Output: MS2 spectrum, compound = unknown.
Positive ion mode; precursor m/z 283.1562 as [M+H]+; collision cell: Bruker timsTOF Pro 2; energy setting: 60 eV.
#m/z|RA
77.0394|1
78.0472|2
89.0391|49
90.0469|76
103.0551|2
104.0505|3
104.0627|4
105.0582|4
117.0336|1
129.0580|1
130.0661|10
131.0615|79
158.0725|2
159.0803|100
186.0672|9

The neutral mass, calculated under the [M+H]+ assumption, is 283.1562 - 1.0073 = 282.1489 Da.
Taking C16H18N4O from the 20 candidates at 10 ppm (+3.1 ppm error, RDBE 10).
Diagnostic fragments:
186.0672 C10H8N3O+, loss of C6H11N
159.0803 C11H11O+, loss of C5H8N4
130.0661 C9H8N+, loss of C7H11N3O
105.0582 C7H7N+, loss of C9H12N3O
104.0505 C7H6N+, loss of C9H13N3O
90.0469 C7H6+, loss of C9H13N4O
89.0391 C7H5+, loss of C9H14N4O
For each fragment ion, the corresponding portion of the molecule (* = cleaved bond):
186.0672 *C(=O)Cc1ccc(-n2cnnc2)cc1
90.0469 *Cc1ccc(*)cc1
89.0391 *Cc1ccc(*)cc1
Thus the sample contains 1-(2-cyclopropylazetidin-1-yl)-2-[4-(4H-1,2,4-triazol-4-yl)phenyl]ethan-1-one (C16H18N4O), drawn as O=C(Cc1ccc(-n2cnnc2)cc1)N1CCC1C1CC1.
